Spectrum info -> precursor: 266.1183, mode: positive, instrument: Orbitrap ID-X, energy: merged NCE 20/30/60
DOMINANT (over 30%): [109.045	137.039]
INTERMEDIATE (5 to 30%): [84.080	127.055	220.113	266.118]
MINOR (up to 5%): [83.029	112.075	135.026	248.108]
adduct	[M+H]+
neutral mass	265.1114
formula	C14H16FNO3
groups	carboxylic acid, amide, benzene ring, pyrrolidine, aryl fluoride
smiles	Cc1ccc(C(=O)N2CCC(C)(C(=O)O)C2)cc1F
